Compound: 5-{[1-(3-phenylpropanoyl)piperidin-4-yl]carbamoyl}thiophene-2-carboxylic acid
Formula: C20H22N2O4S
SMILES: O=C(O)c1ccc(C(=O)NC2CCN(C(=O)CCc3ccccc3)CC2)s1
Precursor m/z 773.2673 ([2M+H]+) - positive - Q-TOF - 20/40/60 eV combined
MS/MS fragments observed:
mz <- c(84.0802, 105.0705, 255.0797, 387.1376)
rel <- c(21, 26, 353, 1000)
annotation <- c("C5H10N+", "C8H9+", "C11H15N2O3S+", "C20H23N2O4S+")
Collision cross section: 276.9
